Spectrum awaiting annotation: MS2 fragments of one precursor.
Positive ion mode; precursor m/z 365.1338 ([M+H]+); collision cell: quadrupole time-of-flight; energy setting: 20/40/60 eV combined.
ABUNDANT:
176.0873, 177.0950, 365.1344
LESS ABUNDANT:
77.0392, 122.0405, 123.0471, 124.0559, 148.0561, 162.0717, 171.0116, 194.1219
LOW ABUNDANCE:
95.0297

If [M+H]+ is correct, the neutral compound is 365.1338 - 1.0073 = 364.1265 Da.
Of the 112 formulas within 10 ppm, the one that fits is C18H21FN2O3S (+2.3 ppm, RDBE 9).
With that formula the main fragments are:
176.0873 C11H11FN+, loss of C7H11NO3S
171.0116 C7H7O3S+, loss of C11H15FN2
162.0717 C10H9FN+, loss of C8H13NO3S
148.0561 C9H7FN+, loss of C9H15NO3S
124.0559 C7H7FN+, loss of C11H15NO3S
122.0405 C7H5FN+, loss of C11H17NO3S
95.0297 C6H4F+, loss of C12H18N2O3S
Identified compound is N-{[1-(4-fluorophenyl)pyrrolidin-3-yl]methyl}-2-methoxybenzene-1-sulfonamide; C18H21FN2O3S; COc1ccccc1S(=O)(=O)NCC1CCN(c2ccc(F)cc2)C1
